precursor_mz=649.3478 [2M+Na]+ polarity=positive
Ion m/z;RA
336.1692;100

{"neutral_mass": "313.1790", "formula": "C18H23N3O2", "instrument": "Bruker timsTOF Pro 2", "collision_energy": "20 eV", "ccs": "241.5"}
